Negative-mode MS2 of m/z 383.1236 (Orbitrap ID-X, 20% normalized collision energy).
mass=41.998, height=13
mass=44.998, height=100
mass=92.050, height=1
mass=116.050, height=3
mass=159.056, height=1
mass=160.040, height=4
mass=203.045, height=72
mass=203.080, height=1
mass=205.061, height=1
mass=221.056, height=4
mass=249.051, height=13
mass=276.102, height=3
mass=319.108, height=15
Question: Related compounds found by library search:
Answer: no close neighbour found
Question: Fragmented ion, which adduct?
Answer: [M+HCOO]-
Question: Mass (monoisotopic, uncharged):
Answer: 338.1267
Question: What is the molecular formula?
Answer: C19H18N2O4
Question: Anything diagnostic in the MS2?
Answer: 41.998 = cyanate
Question: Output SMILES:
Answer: CC(C(=O)c1ccccc1)C1(O)C(=O)N(CC(N)=O)c2ccccc21
